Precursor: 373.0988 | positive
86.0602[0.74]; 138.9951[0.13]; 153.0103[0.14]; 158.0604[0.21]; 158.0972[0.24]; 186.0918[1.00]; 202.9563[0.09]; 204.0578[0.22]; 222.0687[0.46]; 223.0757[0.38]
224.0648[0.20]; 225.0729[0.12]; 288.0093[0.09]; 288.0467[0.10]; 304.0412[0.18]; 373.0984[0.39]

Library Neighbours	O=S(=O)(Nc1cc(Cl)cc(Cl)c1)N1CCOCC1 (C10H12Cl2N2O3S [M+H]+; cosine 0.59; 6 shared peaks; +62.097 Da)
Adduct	[M+H]+
Candidate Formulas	C16H21ClN2O4S (+1.3 ppm), C11H22Cl2N6O2S (+3.6 ppm), C19H23Cl2FS (+9.1 ppm), C10H19F3O11 (+9.6 ppm); 153 CHNOPSFCl formulas within 10 ppm
Formula	C16H21ClN2O4S
Groups	amide; sulfonamide; benzene ring; piperidine; morpholine; aryl chloride
Smiles	O=C(c1cc(S(=O)(=O)N2CCOCC2)ccc1Cl)N1CCCCC1
Name	4-[4-chloro-3-(piperidine-1-carbonyl)benzenesulfonyl]morpholine
Instrument	Bruker timsTOF Pro 2
Collision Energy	40 eV
Ccs	186.2
